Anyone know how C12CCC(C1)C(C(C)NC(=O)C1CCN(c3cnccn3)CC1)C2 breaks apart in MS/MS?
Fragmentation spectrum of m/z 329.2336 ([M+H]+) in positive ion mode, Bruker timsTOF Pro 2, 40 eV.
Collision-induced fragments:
| m/z | rel. int. | ion |
|---|---|---|
| 79.055 | 4 | C6H7+ |
| 81.071 | 29 | C6H9+ |
| 108.056 | 74 | C5H6N3+ |
| 123.117 | 14 | C9H15+ |
| 134.072 | 13 | C7H8N3+ |
| 162.103 | 84 | C9H12N3+ |
| 172.087 | 7 | C10H10N3+ |
| 190.098 | 100 | C10H12N3O+ |
| 207.125 | 13 | C10H15N4O+ |
| 329.235 | 19 | C19H29N4O+ |
